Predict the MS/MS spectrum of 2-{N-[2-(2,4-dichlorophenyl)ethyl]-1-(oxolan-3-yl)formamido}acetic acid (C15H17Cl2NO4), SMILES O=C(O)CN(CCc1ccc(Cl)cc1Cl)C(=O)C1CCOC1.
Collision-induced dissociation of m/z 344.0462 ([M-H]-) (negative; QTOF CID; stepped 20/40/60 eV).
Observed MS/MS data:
S >30% | 172.062 [C7H10NO4-] / 344.047 [C15H16Cl2NO4-]
M 5-30% | 74.025 [C2H4NO2-] / 98.061 [C5H8NO-] / 128.072 [C6H10NO2-]
W <5% | 158.977 [C7H5Cl2-] / 246.010 [C10H10Cl2NO2-] / 264.080 [C14H15ClNO2-]
Ion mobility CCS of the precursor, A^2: 176.8
